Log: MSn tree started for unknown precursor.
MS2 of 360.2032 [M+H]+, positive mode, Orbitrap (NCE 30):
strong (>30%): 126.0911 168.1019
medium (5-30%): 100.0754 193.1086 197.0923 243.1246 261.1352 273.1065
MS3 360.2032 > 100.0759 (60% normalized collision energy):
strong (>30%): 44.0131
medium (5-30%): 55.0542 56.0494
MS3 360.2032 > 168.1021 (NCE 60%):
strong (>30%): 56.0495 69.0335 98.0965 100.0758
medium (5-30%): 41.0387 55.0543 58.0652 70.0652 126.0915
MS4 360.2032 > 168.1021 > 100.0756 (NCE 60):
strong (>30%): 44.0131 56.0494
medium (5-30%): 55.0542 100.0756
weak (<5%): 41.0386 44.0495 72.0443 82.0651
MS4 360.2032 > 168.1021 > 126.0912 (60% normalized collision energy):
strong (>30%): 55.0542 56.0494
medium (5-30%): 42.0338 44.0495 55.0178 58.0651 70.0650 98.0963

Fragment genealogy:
C18H26N5O3+ -(C13H16N4O2)-> C5H10NO+
C18H26N5O3+ -(C9H12N4O)-> C9H14NO2+ -(C4H4O)-> C5H10NO+
C18H26N5O3+ -(C9H12N4O)-> C9H14NO2+ -(C2H2O)-> C7H12NO+
FORMULA	C18H25N5O3
SMILES	C1CCCN(C(C)CC(=O)Nc2nn(C)c3cc(C)n(C)c(=O)c23)C1=O
